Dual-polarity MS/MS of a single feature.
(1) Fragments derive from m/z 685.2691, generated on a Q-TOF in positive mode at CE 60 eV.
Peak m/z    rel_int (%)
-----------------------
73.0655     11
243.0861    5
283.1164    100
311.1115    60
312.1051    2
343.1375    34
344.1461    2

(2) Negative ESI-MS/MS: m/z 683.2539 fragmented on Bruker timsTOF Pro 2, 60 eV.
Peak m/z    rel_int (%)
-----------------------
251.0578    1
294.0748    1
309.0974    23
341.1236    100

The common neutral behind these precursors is 342.1309 from 685.2691 as [2M+H]+, 342.1306 from 683.2539 as [2M-H]-.
1. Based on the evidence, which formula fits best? C15H17F3N4O2
2. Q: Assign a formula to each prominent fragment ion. from the [2M+H]+ precursor, 343.1375 C15H18F3N4O2+; 311.1115 C14H14F3N4O+; 283.1164 C13H14F3N4+; 73.0655 C4H9O+
3. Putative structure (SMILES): COC(C)(C)C(=O)Nc1cc(-c2n[nH]c(C)n2)cc(C(F)(F)F)c1
